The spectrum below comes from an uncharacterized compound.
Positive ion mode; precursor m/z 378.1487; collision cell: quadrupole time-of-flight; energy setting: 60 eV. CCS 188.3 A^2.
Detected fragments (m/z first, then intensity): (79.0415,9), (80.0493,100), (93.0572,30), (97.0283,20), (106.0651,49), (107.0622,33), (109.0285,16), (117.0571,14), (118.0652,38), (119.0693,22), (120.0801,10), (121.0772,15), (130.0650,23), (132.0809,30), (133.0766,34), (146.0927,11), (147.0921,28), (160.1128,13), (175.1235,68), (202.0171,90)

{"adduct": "[M+H]+", "precursor_ion": "C18H24N3O4S+", "formula": "C18H23N3O4S", "rdbe": "9", "smiles": "CNS(=O)(=O)c1cc(C(=O)N2CCCCCC2c2ccncc2)c(C)o1", "name": "N,5-dimethyl-4-[2-(pyridin-4-yl)azepane-1-carbonyl]furan-2-sulfonamide"}
